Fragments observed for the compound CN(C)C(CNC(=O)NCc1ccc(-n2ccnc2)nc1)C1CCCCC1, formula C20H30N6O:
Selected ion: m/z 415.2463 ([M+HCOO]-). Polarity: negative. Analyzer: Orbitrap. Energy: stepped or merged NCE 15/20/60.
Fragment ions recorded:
strong (>30%): 44.9978
medium (5-30%): 67.0300 [C3H3N2-] 144.0569 [C8H6N3-] 369.2405 [C20H29N6O-] 415.2461
weak (<5%): 173.0832 [C9H9N4-]
